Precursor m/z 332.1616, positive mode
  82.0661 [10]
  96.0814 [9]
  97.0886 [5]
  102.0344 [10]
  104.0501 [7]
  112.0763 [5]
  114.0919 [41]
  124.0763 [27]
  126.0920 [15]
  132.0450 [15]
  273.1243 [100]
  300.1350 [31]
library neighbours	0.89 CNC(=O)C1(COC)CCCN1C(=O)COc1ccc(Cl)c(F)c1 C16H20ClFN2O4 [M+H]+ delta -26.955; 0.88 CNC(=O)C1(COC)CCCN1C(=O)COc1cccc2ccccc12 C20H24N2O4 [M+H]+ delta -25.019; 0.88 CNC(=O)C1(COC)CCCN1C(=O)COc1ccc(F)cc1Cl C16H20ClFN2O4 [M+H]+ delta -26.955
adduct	[M+H]+
neutral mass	331.1532
formula	C17H21N3O4
neutral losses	CH4O (methanol) to 300.1350
name	1-[2-(2-cyanophenoxy)acetyl]-2-(methoxymethyl)-N-methylpyrrolidine-2-carboxamide
smiles	CNC(=O)C1(COC)CCCN1C(=O)COc1ccccc1C#N
instrument	Bruker timsTOF Pro 2
collision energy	stepped 20/40/60 eV
ccs	171.8
